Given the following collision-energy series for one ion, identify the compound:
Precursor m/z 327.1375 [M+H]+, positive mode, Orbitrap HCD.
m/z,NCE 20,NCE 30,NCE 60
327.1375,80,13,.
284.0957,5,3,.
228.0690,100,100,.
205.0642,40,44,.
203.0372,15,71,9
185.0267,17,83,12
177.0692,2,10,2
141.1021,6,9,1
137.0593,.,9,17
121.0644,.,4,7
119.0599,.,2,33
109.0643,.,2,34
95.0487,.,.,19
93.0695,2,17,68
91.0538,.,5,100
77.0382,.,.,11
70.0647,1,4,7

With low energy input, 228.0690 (C10H14NO3S+) is the prominent product ion; with high energy input, 91.0538 (C7H7+) is.
1. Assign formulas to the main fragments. 228.0690 C10H14NO3S+, 205.0642 C7H13N2O3S+, 185.0267 C8H9O3S+, 177.0692 C6H13N2O2S+, 109.0643 C7H9O+, 95.0487 C6H7O+, 93.0695 C7H9+, 91.0538 C7H7+
2. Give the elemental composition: C15H22N2O4S
3. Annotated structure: COc1ccc(C)cc1S(=O)(=O)N(C)CC(=O)N1CCCC1
